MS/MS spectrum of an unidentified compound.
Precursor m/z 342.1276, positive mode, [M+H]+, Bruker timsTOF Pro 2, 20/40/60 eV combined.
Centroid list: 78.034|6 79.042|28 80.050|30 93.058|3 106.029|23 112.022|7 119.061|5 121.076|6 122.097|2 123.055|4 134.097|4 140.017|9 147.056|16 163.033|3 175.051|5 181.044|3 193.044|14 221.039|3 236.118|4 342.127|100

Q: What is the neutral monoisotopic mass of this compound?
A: 341.1198
Q: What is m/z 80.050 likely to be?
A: C5H6N+
Q: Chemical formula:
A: C18H19N3O2S
Q: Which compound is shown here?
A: N-(2,3-dimethylphenyl)-3-(pyridine-4-carbonyl)-1,3-thiazolidine-4-carboxamide
Q: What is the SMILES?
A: Cc1cccc(NC(=O)C2CSCN2C(=O)c2ccncc2)c1C
